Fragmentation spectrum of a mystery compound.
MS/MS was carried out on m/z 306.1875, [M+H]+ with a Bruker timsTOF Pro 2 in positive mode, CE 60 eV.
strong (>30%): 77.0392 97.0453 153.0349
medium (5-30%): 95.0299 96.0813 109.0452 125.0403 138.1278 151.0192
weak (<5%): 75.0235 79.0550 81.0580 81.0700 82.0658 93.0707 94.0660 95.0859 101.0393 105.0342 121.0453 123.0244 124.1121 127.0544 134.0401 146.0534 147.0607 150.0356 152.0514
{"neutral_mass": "305.1791", "precursor_ion": "C18H25FNO2+", "formula": "C18H24FNO2", "rdbe": "7", "groups": "carboxylic acid; tertiary amine; benzene ring; aryl fluoride", "smiles": "CC1CCC(N(Cc2ccc(F)cc2C(=O)O)C2CC2)CC1", "name": "2-{[cyclopropyl(4-methylcyclohexyl)amino]methyl}-5-fluorobenzoic acid"}
